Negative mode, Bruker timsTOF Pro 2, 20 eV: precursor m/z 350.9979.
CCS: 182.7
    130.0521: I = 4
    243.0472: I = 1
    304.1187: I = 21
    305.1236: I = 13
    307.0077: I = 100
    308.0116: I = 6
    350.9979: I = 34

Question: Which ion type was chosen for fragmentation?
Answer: [M-H]-
Question: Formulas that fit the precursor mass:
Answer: C12H14Cl2N2O4S (+0.1 ppm), C16H5FN4O3S (-4.2 ppm), C11H2F6N4O3 (+5.9 ppm), C14HF5N4O2 (+9.1 ppm); 143 CHNOPSFCl formulas within 10 ppm
Question: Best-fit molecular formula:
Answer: C12H14Cl2N2O4S
Question: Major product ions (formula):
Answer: 307.0077 C11H13Cl2N2O2S-
Question: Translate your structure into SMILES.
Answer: O=C(O)CN1CCN(S(=O)(=O)c2ccc(Cl)c(Cl)c2)CC1
